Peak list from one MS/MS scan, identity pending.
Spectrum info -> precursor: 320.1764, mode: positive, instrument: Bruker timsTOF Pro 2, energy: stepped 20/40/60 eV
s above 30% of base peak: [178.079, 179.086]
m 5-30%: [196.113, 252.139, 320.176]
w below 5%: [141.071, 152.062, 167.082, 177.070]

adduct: [M+H]+
neutral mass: 319.1685
precursor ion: C20H22N3O+
fragments: 252.139 C17H18NO+, 196.113 C14H14N+, 179.086 C14H11+, 178.079 C14H10+
formula: C20H21N3O
rdbe: 12
groups: amide, benzene ring, imidazole
smiles: CCC(=O)NCc1ccccc1-c1ccc(Cn2ccnc2)cc1
name: N-({4'-[(1H-imidazol-1-yl)methyl]-[1,1'-biphenyl]-2-yl}methyl)propanamide
